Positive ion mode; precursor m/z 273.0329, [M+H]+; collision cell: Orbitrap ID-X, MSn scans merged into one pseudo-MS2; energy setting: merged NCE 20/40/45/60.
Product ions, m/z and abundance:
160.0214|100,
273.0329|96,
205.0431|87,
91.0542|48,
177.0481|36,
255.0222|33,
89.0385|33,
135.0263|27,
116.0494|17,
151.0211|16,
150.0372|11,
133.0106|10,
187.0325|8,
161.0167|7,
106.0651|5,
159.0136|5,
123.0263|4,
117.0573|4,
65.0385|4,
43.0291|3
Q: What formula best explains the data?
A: C13H8N2O3S
Q: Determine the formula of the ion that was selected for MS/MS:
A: C13H9N2O3S+
Q: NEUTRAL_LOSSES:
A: H2O (water) to 255.0222
Q: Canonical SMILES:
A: O=C(O)c1cnc2scc(-c3ccccc3)n2c1=O
